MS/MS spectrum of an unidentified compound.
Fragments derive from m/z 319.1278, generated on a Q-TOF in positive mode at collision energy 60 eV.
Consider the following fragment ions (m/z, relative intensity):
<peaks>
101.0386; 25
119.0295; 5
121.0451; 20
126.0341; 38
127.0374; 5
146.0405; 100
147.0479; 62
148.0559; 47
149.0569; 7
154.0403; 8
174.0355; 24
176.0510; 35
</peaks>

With [M+H]+ as the ion type, we get M = 319.1278 - 1.0073 = 318.1205.
Filtering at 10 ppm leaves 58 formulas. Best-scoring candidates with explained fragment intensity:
C17H19FN2OS +1.0 ppm, 97%
C9H18N8O3S -5.5 ppm, 88%
C10H16F2N8S +5.8 ppm, 88%
Note: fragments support C17H19FN2OS best. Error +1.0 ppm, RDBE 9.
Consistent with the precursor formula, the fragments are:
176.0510 C10H7FNO+, loss of C7H13NS
174.0355 C10H5FNO+, loss of C7H15NS
148.0559 C9H7FN+, loss of C8H13NOS
147.0479 C9H6FN+, loss of C8H14NOS
146.0405 C9H5FN+, loss of C8H15NOS
126.0341 C9H4N+, loss of C8H16FNOS
These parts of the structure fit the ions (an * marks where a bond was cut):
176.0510 *C(=O)c1ccc(F)c2ccncc12
174.0355 *C(=O)c1ccc(F)c2ccncc12
148.0559 *c1ccc(F)c2ccncc12
147.0479 *c1ccc(F)c2ccncc12
Solution: 5-fluoro-8-{3-[(methylsulfanyl)methyl]piperidine-1-carbonyl}isoquinoline (C17H19FN2OS), SMILES CSCC1CCCN(C(=O)c2ccc(F)c3ccncc23)C1.
